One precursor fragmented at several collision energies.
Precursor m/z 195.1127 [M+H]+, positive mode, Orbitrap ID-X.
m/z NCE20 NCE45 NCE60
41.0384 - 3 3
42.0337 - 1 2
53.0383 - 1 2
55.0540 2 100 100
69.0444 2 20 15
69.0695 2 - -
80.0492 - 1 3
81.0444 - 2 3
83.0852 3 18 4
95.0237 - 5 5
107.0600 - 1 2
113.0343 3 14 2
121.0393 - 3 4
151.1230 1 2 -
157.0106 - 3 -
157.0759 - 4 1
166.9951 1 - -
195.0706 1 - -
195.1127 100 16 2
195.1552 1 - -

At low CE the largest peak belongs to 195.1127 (C10H15N2O2+); by high CE, 55.0540 (C4H7+) is largest.
fragments: 113.0343 C4H5N2O2+; 83.0852 C6H11+; 69.0444 C3H5N2+; 55.0540 C4H7+
formula: C10H14N2O2
smiles: O=C(O)c1cn[nH]c1C1CCCCC1
